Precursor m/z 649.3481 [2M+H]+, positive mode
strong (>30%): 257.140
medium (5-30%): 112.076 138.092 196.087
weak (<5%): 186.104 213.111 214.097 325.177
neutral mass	324.1699
formula	C17H20N6O
rdbe	11
smiles	N#Cc1ccc(N2CCC(C(=O)NCCn3ccnc3)CC2)nc1
instrument	Bruker timsTOF Pro 2
collision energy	60 eV
ccs	235.5
